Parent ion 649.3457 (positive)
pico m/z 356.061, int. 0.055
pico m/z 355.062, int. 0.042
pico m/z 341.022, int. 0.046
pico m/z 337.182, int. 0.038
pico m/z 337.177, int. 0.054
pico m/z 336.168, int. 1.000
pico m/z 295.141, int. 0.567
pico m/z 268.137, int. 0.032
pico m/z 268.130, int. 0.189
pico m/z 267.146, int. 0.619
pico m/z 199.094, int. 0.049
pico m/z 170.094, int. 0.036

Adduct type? [2M+Na]+. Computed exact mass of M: 313.1790. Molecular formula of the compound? C18H23N3O2. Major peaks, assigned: 336.168 C18H23N3NaO2+; 170.094 C10H13NNa+. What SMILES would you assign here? CCN(CCc1ccccc1)C(=O)Nc1c(C)noc1C1CC1. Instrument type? Bruker timsTOF Pro 2. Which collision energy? 40 eV. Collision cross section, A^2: 240.8.
